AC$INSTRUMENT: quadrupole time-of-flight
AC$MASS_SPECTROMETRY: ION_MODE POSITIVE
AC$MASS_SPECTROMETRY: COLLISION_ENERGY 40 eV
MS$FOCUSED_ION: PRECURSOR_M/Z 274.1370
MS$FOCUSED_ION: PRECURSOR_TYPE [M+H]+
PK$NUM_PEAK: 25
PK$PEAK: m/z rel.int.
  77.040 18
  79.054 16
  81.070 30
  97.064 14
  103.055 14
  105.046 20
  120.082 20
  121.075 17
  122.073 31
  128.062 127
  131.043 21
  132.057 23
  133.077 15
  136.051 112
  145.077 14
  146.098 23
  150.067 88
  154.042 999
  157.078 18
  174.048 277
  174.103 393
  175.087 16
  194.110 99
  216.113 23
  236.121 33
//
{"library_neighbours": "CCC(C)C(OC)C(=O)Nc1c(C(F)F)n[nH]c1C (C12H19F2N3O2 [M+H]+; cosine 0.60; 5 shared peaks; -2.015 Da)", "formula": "C12H17F2N3O2", "fragments": "174.103 C10H12N3+, 174.048 C6H6F2N3O+, 154.042 C6H5FN3O+, 136.051 C6H6N3O+", "smiles": "Cc1[nH]nc(C(F)F)c1NC(=O)CC1(O)CCCC1"}
